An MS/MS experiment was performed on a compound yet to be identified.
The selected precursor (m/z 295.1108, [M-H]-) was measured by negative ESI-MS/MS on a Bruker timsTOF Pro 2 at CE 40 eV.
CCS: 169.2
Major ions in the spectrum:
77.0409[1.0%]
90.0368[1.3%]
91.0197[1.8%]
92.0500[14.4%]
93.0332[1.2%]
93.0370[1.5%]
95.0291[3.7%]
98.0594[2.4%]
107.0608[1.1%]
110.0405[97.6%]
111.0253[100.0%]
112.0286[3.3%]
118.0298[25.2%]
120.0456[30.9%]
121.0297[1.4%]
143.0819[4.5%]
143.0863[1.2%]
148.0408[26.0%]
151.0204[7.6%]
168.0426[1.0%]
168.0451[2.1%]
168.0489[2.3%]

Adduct [M-H]- -> M = 295.1108 + 1.0073 = 296.1181 Da
Elemental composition C14H17FN2O4 (+2.8 ppm, RDBE 7), picked from 32 formulas within 10 ppm.
Main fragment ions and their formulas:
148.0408 C8H6NO2-, loss of C6H10FNO2
120.0456 C7H6NO-, loss of C7H10FNO3
118.0298 C7H4NO-, loss of C7H12FNO3
111.0253 C6H4FO-, loss of C8H12N2O3
92.0500 C6H6N-, loss of C8H10FNO4
Which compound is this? 1-[2-(2-fluorophenoxy)acetyl]-4-hydroxypiperidine-4-carboxamide, C14H17FN2O4, SMILES NC(=O)C1(O)CCN(C(=O)COc2ccccc2F)CC1.
